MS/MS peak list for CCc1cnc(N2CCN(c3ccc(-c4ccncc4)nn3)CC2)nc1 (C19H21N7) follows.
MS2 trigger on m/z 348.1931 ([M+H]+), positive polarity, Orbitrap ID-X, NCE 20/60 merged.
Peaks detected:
abundant (> 30 %): 104.0492, 348.1931
less abundant (5–30 %): 150.1024, 176.1181, 199.0977
low abundance (≤ 5 %): 158.0711, 161.0946, 171.0790
